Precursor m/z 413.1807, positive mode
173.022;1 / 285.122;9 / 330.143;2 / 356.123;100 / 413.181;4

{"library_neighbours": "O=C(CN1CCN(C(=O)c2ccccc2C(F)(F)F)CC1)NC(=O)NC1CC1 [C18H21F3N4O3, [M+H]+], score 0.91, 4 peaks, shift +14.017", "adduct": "[M+H]+", "neutral_mass": "412.1722", "formula": "C19H23F3N4O3", "fragments": "356.123 C16H17F3N3O3+, 285.122 C14H16F3N2O+", "smiles": "C(=O)(NC(=O)C(C)N1CCN(C(=O)c2ccccc2C(F)(F)F)CC1)NC1CC1", "instrument": "Bruker timsTOF Pro 2", "collision_energy": "20 eV", "ccs": "195.4"}
